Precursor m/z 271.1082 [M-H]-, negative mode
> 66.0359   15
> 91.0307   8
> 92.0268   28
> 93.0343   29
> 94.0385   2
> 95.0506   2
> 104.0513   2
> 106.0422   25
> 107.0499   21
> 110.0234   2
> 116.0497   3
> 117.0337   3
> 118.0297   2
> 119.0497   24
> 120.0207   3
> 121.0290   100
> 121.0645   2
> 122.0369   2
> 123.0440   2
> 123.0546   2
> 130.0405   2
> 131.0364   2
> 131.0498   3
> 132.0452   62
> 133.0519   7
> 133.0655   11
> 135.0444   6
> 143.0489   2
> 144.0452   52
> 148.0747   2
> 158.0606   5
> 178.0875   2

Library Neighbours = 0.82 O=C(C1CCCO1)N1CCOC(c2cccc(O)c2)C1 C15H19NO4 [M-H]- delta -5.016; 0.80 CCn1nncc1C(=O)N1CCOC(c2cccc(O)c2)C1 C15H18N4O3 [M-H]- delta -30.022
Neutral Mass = 272.1161
Formula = C15H16N2O3
Precursor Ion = C15H15N2O3-
Fragments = 144.0452 C9H6NO-, 132.0452 C8H6NO-, 121.0290 C7H5O2-
Smiles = O=C(c1ccc[nH]1)N1CCOC(c2cccc(O)c2)C1
Instrument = Bruker timsTOF Pro 2
Collision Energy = 60 eV
Ccs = 157.7
